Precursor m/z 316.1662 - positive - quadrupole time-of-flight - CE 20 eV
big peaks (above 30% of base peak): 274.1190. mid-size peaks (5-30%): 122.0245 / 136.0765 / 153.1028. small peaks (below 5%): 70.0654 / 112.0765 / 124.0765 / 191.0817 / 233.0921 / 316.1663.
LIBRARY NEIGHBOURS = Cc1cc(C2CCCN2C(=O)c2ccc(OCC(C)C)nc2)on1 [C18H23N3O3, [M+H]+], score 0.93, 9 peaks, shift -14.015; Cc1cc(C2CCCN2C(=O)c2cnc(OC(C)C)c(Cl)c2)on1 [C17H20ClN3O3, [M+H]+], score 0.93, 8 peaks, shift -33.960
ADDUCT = [M+H]+
NEUTRAL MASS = 315.1583
FORMULA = C17H21N3O3
NEUTRAL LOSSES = C3H6 (propene) to 274.1190
RDBE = 9
SMILES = Cc1cc(C2CCCN2C(=O)c2ccc(OC(C)C)nc2)on1
